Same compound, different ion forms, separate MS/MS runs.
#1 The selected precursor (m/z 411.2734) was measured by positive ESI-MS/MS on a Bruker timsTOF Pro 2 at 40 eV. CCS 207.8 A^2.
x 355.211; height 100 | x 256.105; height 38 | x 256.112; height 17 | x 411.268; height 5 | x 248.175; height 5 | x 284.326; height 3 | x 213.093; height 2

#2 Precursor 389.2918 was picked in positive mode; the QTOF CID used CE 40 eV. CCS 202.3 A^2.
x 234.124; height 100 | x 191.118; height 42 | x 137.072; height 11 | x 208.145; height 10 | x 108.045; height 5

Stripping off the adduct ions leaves 388.2842 from 411.2734 as [M+Na]+; 388.2845 from 389.2918 as [M+H]+.
formula: C22H36N4O2
fragments: from the [M+H]+ precursor, 234.124 C12H16N3O2+; 208.145 C11H18N3O+; 191.118 C11H15N2O+; 137.072 C7H9N2O+; 108.045 C6H6NO+
smiles: N(C(=O)NC1CCCCC1)C1CCN(Cc2cccc(OC(C)(C)C)n2)CC1
